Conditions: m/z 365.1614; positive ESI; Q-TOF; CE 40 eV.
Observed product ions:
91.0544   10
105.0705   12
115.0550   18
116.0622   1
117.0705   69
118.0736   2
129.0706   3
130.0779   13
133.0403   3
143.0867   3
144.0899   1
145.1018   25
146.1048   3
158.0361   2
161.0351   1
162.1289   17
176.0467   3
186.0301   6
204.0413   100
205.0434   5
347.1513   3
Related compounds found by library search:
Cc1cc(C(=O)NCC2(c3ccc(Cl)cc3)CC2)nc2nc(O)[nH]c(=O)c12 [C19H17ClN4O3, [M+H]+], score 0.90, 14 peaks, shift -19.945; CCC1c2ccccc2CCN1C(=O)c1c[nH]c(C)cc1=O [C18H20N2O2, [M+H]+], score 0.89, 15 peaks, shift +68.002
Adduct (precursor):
[M+H]+
What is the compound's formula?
C20H20N4O3
Identify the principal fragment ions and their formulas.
204.0413 C9H6N3O3+, 162.1289 C11H16N+, 145.1018 C11H13+, 130.0779 C10H10+, 117.0705 C9H9+, 115.0550 C9H7+, 105.0705 C8H9+, 91.0544 C7H7+
Annotated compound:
2-hydroxy-5-methyl-N-{[1-(2-methylphenyl)cyclopropyl]methyl}-4-oxo-3H,4H-pyrido[2,3-d]pyrimidine-7-carboxamide
Structure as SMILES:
Cc1ccccc1C1(CNC(=O)c2cc(C)c3c(=O)[nH]c(O)nc3n2)CC1
